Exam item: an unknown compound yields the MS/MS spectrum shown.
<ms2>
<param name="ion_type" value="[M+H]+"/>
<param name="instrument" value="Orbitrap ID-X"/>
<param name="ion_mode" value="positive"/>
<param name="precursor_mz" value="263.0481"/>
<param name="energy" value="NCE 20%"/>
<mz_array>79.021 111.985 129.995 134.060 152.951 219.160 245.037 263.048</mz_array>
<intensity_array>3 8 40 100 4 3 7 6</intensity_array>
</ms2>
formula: C12H10N2O3S
smiles: Cc1cc(NC(=O)c2cscn2)ccc1C(=O)O
